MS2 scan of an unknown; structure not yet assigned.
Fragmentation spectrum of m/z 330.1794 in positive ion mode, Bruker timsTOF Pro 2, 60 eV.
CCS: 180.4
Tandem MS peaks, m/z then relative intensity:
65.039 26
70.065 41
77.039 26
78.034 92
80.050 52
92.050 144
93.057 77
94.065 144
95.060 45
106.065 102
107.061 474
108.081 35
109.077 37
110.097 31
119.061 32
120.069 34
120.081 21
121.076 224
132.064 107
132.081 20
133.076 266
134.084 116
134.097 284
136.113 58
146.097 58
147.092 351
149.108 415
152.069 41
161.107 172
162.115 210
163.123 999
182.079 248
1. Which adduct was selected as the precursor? [M+H]+
2. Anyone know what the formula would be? C16H22F3N3O
3. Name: 1-{[6-(pyrrolidin-1-yl)pyridin-3-yl]methyl}-4-(trifluoromethyl)piperidin-4-ol
4. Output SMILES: OC1(C(F)(F)F)CCN(Cc2ccc(N3CCCC3)nc2)CC1
